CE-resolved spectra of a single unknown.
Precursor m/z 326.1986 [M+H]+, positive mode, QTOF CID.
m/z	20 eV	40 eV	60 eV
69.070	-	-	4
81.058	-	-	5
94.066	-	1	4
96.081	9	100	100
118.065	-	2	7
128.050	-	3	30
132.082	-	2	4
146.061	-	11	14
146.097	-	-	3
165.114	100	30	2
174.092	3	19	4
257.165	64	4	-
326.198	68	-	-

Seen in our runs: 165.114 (C8H13N4+) tops the low-energy scan, 96.081 (C6H10N+) tops the high-energy scan.
FRAGMENTS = 257.165 C16H21N2O+, 174.092 C11H12NO+, 165.114 C8H13N4+, 146.061 C9H8NO+, 128.050 C9H6N+, 96.081 C6H10N+
FORMULA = C18H23N5O
SMILES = O=C(CCN1CCCC1Cn1cncn1)N1CCc2ccccc21
